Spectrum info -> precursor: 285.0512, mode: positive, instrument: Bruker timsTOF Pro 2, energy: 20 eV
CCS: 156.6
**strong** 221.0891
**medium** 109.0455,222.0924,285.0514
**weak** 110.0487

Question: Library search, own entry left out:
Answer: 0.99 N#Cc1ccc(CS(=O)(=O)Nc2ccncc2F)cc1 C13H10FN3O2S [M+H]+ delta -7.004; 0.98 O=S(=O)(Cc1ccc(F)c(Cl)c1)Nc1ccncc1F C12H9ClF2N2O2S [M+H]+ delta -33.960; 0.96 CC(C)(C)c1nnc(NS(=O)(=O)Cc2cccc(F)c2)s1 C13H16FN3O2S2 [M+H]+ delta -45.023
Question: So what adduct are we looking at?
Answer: [M+H]+
Question: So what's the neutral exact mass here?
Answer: 284.0431
Question: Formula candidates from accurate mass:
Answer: C8H13ClF4O4 (+0.3 ppm), C12H10F2N2O2S (+2.9 ppm), C8H17N2O3PS2 (+7.4 ppm); 51 CHNOPSFCl formulas within 10 ppm
Question: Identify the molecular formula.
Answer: C12H10F2N2O2S
Question: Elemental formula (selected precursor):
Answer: C12H11F2N2O2S+
Question: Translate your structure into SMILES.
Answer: O=S(=O)(Cc1cccc(F)c1)Nc1ccncc1F
